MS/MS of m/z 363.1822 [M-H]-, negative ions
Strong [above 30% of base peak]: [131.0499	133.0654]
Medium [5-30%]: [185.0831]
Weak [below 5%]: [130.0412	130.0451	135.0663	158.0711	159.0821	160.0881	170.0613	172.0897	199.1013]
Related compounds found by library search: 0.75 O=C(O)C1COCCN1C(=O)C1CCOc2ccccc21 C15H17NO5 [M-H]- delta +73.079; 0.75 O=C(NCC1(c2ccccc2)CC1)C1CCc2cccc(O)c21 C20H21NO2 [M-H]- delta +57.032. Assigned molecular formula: C21H24N4O2. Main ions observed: 185.0831 C10H9N4-; 170.0613 C11H8NO-; 133.0654 C9H9O-; 131.0499 C9H7O-. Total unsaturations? 12. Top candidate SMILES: Cc1cc(C)n2nc(C)c(C(=O)NCCOc3ccc4c(c3)CCC4)c2n1. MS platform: Bruker timsTOF Pro 2. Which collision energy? 60 eV. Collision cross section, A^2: 184.8.
